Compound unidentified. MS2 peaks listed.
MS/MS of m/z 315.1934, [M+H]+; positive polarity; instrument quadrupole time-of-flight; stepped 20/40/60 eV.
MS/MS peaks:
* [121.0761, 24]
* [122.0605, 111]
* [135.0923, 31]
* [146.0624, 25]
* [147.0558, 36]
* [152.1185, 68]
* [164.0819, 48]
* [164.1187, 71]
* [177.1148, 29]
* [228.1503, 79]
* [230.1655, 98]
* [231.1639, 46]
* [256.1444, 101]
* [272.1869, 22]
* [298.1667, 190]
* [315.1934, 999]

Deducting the [M+H]+ adduct from the precursor gives 315.1934 - 1.0073 = 314.1861 Da.
23 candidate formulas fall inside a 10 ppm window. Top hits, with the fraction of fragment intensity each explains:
C13H23FN6O2 -1.7 ppm, 96%
C16H22N6O +2.0 ppm, 97%
C14H27N4O2P -3.3 ppm, 76%
Top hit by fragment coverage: C16H22N6O [+2.0 ppm, RDBE 9]
Interpreting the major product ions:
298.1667 C16H20N5O+, loss of ammonia (H3N)
164.1187 C9H14N3+, loss of C7H9N3O
164.0819 C8H10N3O+, loss of C8H13N3
152.1185 C8H14N3+, loss of C8H9N3O
147.0558 C8H7N2O+, loss of C8H16N4
135.0923 C8H11N2+, loss of C8H12N4O
The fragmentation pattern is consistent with CCc1cc(N2CCC(c3cc(O)nc(N)n3)C2)nc(CC)n1, formula C16H22N6O.
